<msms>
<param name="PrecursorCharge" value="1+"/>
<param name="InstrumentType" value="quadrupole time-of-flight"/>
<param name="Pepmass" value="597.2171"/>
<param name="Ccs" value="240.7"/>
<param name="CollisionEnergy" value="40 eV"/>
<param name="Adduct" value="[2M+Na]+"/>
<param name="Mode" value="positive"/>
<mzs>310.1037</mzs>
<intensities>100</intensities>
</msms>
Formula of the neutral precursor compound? C14H16F3NO2
